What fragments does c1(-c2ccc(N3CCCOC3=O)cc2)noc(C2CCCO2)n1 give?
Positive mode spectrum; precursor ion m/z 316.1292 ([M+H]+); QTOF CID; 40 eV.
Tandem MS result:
Minor, 0-5%: 104.0505
Intermediate, 5-30%: 159.0926	147.0561	118.0533
Dominant, 30-100%: 244.1092	146.0719	131.0612	71.0502
Collision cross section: 181.9
